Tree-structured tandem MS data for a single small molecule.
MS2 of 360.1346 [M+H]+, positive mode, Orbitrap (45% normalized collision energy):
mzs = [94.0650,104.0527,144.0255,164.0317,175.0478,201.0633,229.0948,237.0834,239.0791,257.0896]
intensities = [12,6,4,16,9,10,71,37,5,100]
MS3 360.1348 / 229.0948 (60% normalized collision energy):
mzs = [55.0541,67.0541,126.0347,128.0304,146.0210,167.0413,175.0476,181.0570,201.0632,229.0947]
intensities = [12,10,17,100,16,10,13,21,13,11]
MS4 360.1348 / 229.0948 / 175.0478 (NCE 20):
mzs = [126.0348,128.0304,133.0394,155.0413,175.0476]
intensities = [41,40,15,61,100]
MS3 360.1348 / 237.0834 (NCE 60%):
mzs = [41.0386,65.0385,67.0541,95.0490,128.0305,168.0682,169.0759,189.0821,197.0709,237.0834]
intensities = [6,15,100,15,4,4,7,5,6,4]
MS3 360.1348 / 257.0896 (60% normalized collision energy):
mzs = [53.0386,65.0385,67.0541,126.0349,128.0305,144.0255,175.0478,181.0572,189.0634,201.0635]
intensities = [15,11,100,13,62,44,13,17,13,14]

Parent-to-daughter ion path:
C16H21F3N3OS+, minus C5H9NOS gives C11H12F3N2+, minus C4H6 gives C7H6F3N2+
C16H21F3N3OS+, minus C4H10FNS gives C12H11F2N2O+
C16H21F3N3OS+, minus C4H9NS gives C12H12F3N2O+
FORMULA	C16H20F3N3OS
SMILES	O=C(C1CCCN(c2ncccc2C(F)(F)F)C1)N1CCSCC1
